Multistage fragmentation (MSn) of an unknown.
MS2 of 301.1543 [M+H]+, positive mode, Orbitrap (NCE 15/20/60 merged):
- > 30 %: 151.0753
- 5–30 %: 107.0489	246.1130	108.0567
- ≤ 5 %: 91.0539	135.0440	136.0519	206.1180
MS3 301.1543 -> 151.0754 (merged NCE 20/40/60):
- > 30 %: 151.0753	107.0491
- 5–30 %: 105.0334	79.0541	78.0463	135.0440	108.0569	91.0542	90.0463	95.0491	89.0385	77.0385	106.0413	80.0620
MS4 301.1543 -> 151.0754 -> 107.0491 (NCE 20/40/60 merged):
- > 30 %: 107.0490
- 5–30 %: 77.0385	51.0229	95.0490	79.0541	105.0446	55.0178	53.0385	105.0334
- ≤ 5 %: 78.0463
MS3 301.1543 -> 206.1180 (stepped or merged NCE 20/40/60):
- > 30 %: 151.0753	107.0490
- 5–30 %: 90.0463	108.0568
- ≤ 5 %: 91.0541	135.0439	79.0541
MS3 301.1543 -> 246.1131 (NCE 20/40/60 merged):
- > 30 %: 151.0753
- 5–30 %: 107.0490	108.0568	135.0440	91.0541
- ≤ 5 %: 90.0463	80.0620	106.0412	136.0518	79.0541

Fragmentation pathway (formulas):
C17H21N2O3+ -(C8H10N2O)-> C9H11O2+ -(C2H4O)-> C7H7O+
C17H21N2O3+ -(C5H5NO)-> C12H16NO2+
C17H21N2O3+ -(C3H5N)-> C14H16NO3+
- Which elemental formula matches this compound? C17H20N2O3
- Tentative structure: COc1ccc(CN2CC(Oc3ccncc3)C2)cc1OC
